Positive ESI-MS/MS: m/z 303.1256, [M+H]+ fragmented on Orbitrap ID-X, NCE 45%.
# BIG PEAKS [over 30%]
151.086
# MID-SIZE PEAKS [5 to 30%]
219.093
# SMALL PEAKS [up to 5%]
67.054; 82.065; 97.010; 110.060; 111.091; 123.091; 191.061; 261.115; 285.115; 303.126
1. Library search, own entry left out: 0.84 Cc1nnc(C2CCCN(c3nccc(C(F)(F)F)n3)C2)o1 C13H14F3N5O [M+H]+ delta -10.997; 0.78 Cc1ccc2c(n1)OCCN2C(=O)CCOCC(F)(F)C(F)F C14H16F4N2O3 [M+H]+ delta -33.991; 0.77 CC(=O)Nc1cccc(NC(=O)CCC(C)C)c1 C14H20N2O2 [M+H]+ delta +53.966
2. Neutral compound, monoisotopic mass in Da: 302.1179
3. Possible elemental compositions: C15H15FN4O2 (+1.4 ppm), C10H18F4N4S (-1.7 ppm), C13H20FN2O3P (-4.1 ppm); 18 CHNOPSFCl formulas within 5 ppm
4. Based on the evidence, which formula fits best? C15H15FN4O2
5. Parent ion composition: C15H16FN4O2+
6. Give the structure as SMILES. Cc1nnc(C2CCCN(c3nc4ccc(F)cc4o3)C2)o1
7. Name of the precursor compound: 6-fluoro-2-[3-(5-methyl-1,3,4-oxadiazol-2-yl)piperidin-1-yl]-1,3-benzoxazole
